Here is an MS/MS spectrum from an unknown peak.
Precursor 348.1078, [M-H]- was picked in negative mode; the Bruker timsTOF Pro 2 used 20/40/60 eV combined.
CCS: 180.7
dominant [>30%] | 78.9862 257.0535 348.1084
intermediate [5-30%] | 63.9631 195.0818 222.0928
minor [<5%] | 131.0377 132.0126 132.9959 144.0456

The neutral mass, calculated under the [M-H]- assumption, is 348.1078 + 1.0073 = 349.1151 Da.
Tolerance 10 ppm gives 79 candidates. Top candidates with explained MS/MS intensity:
C18H20FNO3S +0.8 ppm, 100%
C8H18F3N7O3S +2.0 ppm, 100%
C12H21FN5O2PS +3.8 ppm, 100%
C18H20FNO3S and C8H18F3N7O3S tie on the fragments. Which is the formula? C18H20FNO3S (+0.8 ppm, RDBE 9).
Sub-formulas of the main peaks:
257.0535 C11H12FNO3S-, loss of C7H7
222.0928 C15H12NO-, loss of C3H7FO2S
132.0126 C4H6NO2S-, loss of C14H13FO
78.9862 CH3O2S-, loss of C17H16FNO
63.9631 O2S-, loss of C18H19FNO
Pieces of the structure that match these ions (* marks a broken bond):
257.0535 *C(NC(=O)CCS(C)(=O)=O)c1ccccc1F
222.0928 *C(=O)NC(Cc1ccccc1)c1ccccc1*
78.9862 *S(C)(=O)=O
Structure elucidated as CS(=O)(=O)CCC(=O)NC(Cc1ccccc1)c1ccccc1F; its formula is C18H20FNO3S.
